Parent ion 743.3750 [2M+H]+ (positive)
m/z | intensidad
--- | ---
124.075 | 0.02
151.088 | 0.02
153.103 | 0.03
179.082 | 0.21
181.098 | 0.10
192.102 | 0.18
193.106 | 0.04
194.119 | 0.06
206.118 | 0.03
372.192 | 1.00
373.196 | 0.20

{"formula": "C20H25N3O4", "fragments": "372.192 C20H26N3O4+; 206.118 C12H16NO2+; 194.119 C11H16NO2+; 192.102 C11H14NO2+; 181.098 C9H13N2O2+; 179.082 C9H11N2O2+; 153.103 C8H13N2O+", "smiles": "N1(C(=O)Cn2cnc(C(C)C)cc2=O)CCc2cc(OC)c(OC)cc2C1", "instrument": "Bruker timsTOF Pro 2", "collision_energy": "60 eV", "ccs": "264.4"}
